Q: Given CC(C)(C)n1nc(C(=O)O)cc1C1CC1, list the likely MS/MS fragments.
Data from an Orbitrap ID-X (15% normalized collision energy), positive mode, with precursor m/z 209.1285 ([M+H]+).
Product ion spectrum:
57.070:63 135.055:101 153.066:999 209.129:49
